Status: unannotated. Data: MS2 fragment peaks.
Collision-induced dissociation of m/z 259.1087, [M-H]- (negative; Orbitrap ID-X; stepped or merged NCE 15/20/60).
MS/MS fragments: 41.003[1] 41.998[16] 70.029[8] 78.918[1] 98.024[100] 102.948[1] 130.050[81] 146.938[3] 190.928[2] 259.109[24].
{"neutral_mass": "260.1161", "diagnostic_ions": "41.998 = cyanate", "formula": "C14H16N2O3", "rdbe": "8", "groups": "ester; amide; methoxy; benzene ring; indole", "smiles": "COC(=O)C(Cc1c[nH]c2ccccc12)NC(C)=O"}
